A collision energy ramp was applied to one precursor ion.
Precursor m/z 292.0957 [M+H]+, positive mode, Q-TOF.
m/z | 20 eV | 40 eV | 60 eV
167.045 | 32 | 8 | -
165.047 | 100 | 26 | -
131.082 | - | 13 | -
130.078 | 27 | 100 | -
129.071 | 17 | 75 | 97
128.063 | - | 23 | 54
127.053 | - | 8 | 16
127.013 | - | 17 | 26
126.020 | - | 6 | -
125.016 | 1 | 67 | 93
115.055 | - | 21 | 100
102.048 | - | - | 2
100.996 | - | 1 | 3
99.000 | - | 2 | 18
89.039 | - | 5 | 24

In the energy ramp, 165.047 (C10H10Cl+) starts as the base peak and 115.055 (C9H7+) ends as it.
1. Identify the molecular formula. C13H14ClN5O
2. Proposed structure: c1cc(Cl)ccc1C(NC(=O)Cn1cnnn1)C1CC1
3. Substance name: N-[(4-chlorophenyl)(cyclopropyl)methyl]-2-(1H-1,2,3,4-tetrazol-1-yl)acetamide
